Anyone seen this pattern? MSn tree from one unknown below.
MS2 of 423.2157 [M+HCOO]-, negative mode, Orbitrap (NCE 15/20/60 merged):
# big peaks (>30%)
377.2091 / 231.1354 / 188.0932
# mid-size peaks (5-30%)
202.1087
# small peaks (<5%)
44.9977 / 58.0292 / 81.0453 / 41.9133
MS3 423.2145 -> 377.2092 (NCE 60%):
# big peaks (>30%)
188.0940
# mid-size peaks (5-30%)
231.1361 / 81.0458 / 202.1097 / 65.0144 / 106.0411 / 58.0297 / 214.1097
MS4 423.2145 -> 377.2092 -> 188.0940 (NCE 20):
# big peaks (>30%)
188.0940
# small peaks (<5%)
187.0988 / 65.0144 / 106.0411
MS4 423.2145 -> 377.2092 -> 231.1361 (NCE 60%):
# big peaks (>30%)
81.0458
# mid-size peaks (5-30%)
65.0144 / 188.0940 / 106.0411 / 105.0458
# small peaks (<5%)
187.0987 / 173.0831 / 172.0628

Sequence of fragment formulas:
C22H27N6O3- -(CH2O2)-> C21H25N6O- -(C12H15NO)-> C9H10N5-
C22H27N6O3- -(CH2O2)-> C21H25N6O- -(C10H10O)-> C11H15N6-
Formula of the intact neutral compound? C21H26N6O
Structure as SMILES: C(CCc1ccccc1)C(=O)NCCNc1cc(-n2ccnc2C)nc(C)n1
